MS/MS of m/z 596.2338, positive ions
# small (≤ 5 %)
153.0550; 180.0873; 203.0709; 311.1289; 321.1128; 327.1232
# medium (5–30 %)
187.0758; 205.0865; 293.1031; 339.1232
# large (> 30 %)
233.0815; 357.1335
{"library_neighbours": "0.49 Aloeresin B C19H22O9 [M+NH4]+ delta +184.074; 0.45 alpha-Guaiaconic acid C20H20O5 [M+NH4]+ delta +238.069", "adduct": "[M+NH4]+", "neutral_mass": "578.1999", "formula": "C28H34O13", "precursor_ion": "C28H38NO13+", "fragments": "357.1335 C20H21O6+; 339.1232 C20H19O5+; 233.0815 C13H13O4+", "class": "Lignans, neolignans and related compounds / Lignan glycosides", "np_class": "Shikimates and Phenylpropanoids; Lignans", "name": "8-Hydroxypinoresinol-acetat", "smiles": "COc1cc(C2OCC3(OC(C)=O)C(c4ccc(OC5OC(CO)C(O)C(O)C5O)c(OC)c4)OCC23)ccc1O", "main_genus": "Olea", "instrument": "Orbitrap ID-X", "collision_energy": "15% (normalized)"}
